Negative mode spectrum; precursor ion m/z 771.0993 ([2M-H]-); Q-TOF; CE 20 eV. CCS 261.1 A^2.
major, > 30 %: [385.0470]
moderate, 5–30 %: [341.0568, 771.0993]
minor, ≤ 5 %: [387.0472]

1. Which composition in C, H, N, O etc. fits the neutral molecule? C16H13F3N2O4S
